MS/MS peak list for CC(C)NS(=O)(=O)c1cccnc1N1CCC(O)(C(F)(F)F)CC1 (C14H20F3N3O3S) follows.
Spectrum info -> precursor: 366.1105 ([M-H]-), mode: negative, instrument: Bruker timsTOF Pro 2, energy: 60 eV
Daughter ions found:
High [>30%]: [93.045; 214.065; 172.019; 157.007]
Mid [5-30%]: [68.995; 122.028; 108.032; 187.053; 108.055; 105.996; 91.030; 132.058]
CCS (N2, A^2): 179.7
